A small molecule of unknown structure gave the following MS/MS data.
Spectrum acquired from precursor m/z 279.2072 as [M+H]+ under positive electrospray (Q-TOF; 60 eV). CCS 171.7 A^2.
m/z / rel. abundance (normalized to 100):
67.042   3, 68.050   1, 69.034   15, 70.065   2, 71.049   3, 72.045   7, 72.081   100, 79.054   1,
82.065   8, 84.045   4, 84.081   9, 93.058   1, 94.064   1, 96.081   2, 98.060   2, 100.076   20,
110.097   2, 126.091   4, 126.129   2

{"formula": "C16H26N2O2", "smiles": "O=C(C1CN(C2CCOC2)C1)N(C1CCC1)C1CCC1"}
